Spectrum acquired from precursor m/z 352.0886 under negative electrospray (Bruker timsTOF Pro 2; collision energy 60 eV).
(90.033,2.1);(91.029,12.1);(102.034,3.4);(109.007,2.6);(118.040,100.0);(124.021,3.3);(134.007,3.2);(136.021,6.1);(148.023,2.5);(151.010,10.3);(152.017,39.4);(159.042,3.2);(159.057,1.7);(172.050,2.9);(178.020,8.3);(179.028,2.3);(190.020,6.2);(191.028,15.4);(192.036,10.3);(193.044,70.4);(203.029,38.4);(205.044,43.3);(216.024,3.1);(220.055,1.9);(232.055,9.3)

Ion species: [M-H]-. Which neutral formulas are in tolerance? C17H15N5O2S (+3.5 ppm), C11H23ClF3N3S2 (-4.3 ppm), C20H17FNO2P (-6.3 ppm), C13H18ClF6NO (-6.3 ppm), C10H17F5N3O3P (+8.8 ppm); 95 CHNOPSFCl formulas within 10 ppm. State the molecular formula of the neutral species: C17H15N5O2S. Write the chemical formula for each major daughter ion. 205.044 C10H9N2OS-; 193.044 C9H9N2OS-; 118.040 C6H4N3-. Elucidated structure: Cc1sc2[nH]c(CCc3nc(-c4ccccn4)no3)nc(=O)c2c1C.
